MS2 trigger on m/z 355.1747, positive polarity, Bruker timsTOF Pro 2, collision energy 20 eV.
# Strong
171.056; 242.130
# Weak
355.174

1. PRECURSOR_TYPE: [M+H]+
2. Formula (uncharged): C17H21F3N4O
3. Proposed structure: CCN(CCN(C)CC(F)(F)F)C(=O)c1ccccc1-n1cccn1
4. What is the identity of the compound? N-ethyl-N-{2-[methyl(2,2,2-trifluoroethyl)amino]ethyl}-2-(1H-pyrazol-1-yl)benzamide
